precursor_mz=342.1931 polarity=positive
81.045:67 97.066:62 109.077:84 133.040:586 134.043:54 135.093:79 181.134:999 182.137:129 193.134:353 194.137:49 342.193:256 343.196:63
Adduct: [M+H]+
Formula: C18H23N5O2
Fragments: 193.134 C11H17N2O+, 181.134 C10H17N2O+, 133.040 C7H5N2O+
Rdbe: 10
Groups: amide, nitrile, pyrazole
Smiles: CCn1nccc1C1OCCCC1CNC(=O)c1ccc(C#N)n1C
Name: 5-cyano-N-{[(2R,3S)-2-(1-ethyl-1H-pyrazol-5-yl)oxan-3-yl]methyl}-1-methyl-1H-pyrrole-2-carboxamide
Instrument: Bruker timsTOF Pro 2
Collision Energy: stepped 20/40/60 eV
Ccs: 185.5
